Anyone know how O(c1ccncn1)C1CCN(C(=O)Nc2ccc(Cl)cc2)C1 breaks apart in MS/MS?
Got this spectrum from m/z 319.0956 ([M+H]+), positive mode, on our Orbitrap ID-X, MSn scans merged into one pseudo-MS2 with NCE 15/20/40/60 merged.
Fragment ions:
- 41.0386/73 C3H5+
- 53.0385/43 C4H5+
- 56.0130/40 C2H2NO+
- 68.0493/86 C4H6N+
- 69.0333/46 C4H5O+
- 70.0286/53 C3H4NO+
- 70.0649/1000 C4H8N+
- 79.0289/52 C4H3N2+
- 80.0493/37 C5H6N+
- 96.0442/194 C5H6NO+
- 97.0395/146 C4H5N2O+
- 126.0104/78 C6H5ClN+
- 149.0709/147 C8H9N2O+
- 192.0766/564 C9H10N3O2+
- 223.0633/767 C11H12ClN2O+
- 319.0958/74 C15H16ClN4O2+
